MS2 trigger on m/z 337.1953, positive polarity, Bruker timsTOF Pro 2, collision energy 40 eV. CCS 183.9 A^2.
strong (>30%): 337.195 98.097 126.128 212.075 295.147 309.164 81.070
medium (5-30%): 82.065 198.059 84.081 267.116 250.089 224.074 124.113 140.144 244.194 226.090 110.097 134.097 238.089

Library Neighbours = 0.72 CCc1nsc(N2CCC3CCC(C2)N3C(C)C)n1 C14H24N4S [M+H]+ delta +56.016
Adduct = [M+H]+
Neutral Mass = 336.1871
Candidate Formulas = C26H24 (+0.7 ppm), C18H28N2O2S (+2.6 ppm), C15H24N6O3 (-8.8 ppm); 32 CHNOPSFCl formulas within 10 ppm
Formula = C18H28N2O2S
Smiles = CCS(=O)(=O)c1ccc(N2CCC3CCC(C2)N3C(C)C)cc1
